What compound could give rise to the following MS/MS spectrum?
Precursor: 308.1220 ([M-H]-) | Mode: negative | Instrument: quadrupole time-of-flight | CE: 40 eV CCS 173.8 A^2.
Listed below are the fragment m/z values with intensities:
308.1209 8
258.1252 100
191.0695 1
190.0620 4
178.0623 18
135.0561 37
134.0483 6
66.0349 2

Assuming [M-H]-, what neutral mass results? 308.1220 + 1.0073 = 309.1293 Da.
Mass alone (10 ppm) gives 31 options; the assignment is C15H17F2N3O2, error +1.3 ppm, RDBE 8.
Proposed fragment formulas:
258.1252 C14H16N3O2-, loss of CF2
190.0620 C9H8N3O2-, loss of C6H8F2
178.0623 C8H8N3O2-, loss of C7H8F2
135.0561 C7H7N2O-, loss of C8H9F2NO
134.0483 C7H6N2O-, loss of C8H10F2NO
Observed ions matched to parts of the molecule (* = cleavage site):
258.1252 *C1CCN(C(=O)c2cc(=O)[nH]c(C3CC3)n2)CCC1*
178.0623 *N(*)C(=O)c1cc(=O)[nH]c(C2CC2)n1
135.0561 *c1cc(=O)[nH]c(C2CC2)n1
134.0483 *c1cc(=O)[nH]c(C2CC2)n1
Top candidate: 2-cyclopropyl-6-{8,8-difluoro-4-azabicyclo[5.1.0]octane-4-carbonyl}-3,4-dihydropyrimidin-4-one, C15H17F2N3O2, SMILES O=C(c1cc(=O)[nH]c(C2CC2)n1)N1CCC2C(CC1)C2(F)F
